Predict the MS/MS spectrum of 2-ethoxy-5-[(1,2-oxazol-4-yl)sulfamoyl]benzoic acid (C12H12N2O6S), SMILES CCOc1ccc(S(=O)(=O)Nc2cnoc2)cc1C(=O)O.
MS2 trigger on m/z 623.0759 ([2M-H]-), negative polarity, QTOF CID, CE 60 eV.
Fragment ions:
high (30-100%) | 141.0018,168.9969,185.0281
mid (5-30%) | 93.0346,120.0455,121.0296,145.0415,148.0405,156.9968,175.0524,229.0178
CCS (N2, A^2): 222.1
